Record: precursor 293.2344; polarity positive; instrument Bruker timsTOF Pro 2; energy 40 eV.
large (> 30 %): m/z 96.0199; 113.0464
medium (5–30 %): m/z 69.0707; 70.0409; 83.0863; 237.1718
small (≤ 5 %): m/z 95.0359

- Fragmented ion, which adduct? [M+H]+
- Empirical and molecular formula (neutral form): C16H28N4O
- Annotated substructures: amide
- Structure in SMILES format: CC1(CNC(=O)c2ncn(C(C)(C)C)n2)CCCCCC1
